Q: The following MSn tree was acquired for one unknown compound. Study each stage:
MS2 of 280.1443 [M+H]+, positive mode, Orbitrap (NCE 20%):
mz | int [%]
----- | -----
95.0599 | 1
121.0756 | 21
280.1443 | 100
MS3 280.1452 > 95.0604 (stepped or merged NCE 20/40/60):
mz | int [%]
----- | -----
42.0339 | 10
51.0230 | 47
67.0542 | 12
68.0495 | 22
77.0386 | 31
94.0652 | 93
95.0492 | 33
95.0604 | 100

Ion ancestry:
C17H18N3O+ -(C12H11NO)-> C5H7N2+
Top-ranked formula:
C17H17N3O
Compound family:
Indoles and derivatives / N-alkylindoles
Structure, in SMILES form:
n1(C)cc(C(=O)C2CCc3nc[nH]c3C2)c2ccccc21
Assigned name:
Ramosetron
